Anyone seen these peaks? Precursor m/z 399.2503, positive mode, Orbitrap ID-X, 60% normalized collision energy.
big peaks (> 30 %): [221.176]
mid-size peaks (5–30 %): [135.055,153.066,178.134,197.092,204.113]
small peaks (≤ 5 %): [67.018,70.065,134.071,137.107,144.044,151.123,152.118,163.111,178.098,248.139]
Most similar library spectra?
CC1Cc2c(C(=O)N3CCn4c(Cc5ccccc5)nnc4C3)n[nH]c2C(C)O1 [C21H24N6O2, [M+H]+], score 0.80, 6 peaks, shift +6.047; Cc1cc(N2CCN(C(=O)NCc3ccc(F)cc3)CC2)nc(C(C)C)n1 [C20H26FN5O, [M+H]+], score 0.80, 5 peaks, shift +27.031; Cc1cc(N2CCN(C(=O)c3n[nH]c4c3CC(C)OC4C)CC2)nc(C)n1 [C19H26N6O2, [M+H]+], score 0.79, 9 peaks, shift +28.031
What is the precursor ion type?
[M+H]+
Neutral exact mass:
398.2430
Which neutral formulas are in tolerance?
C21H30N6O2 (0.0 ppm), C23H33F3O2 (-0.6 ppm), C18H39O7P (-0.8 ppm), C18H34ClF3N4 (+1.5 ppm), C26H32F2O (+2.3 ppm); 25 CHNOPSFCl formulas within 5 ppm
Assigned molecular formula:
C21H30N6O2
Annotation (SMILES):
O=C(c1n[nH]c2c1CC(C)OC2C)N1CCN(c2cc(C)nc(C(C)C)n2)CC1
